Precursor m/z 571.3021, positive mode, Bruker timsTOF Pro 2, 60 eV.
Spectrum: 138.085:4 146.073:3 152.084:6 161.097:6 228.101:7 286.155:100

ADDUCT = [2M+H]+
FORMULA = C16H19N3O2
PRECURSOR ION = C32H39N6O4+
FRAGMENTS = 286.155 C16H20N3O2+, 161.097 C11H13O+, 152.084 C7H10N3O+
RDBE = 9
SMILES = COc1ccc2c(c1)CCN(c1cc(O)nc(C)n1)CC2
